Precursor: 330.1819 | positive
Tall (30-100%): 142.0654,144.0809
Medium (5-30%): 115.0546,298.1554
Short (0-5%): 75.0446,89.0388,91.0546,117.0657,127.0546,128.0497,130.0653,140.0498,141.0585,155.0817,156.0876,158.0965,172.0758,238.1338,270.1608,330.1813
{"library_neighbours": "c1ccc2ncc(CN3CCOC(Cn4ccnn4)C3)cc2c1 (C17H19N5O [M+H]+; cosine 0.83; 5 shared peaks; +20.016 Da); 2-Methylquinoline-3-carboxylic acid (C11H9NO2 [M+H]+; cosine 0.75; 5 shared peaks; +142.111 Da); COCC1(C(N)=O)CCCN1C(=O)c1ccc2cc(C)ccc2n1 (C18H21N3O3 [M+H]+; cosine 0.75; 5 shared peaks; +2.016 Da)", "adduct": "[M+H]+", "formula": "C18H23N3O3", "precursor_ion": "C18H24N3O3+", "neutral_losses": "CH4O (methanol) to 298.1554", "rdbe": "9", "groups": "amide; methoxy; tertiary amine; benzene ring; pyridine; piperazine", "smiles": "COC(OC)C(=O)N1CCN(Cc2cnc3ccccc3c2)CC1", "instrument": "Bruker timsTOF Pro 2", "collision_energy": "20/40/60 eV combined", "ccs": "182.9"}
